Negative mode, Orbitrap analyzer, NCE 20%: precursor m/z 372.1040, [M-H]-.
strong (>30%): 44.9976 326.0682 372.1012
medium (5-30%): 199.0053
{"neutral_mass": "373.1110", "formula": "C19H15N7S"}
